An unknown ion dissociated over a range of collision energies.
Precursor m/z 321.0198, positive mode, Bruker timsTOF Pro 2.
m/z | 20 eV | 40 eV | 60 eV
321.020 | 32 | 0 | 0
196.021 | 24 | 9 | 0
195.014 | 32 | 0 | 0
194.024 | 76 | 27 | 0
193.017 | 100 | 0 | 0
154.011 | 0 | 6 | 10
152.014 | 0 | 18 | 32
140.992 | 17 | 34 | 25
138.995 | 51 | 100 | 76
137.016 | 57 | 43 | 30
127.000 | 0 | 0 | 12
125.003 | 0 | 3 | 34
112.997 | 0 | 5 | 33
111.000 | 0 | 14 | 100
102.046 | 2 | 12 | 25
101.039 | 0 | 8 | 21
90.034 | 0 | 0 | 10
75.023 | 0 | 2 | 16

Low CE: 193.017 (C9H6ClN2O+) most intense. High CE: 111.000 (C6H4Cl+) most intense.
adduct: [M+H]+
formula: C15H10Cl2N2O2
smiles: Clc1ccc(-c2nnc(COc3ccccc3Cl)o2)cc1
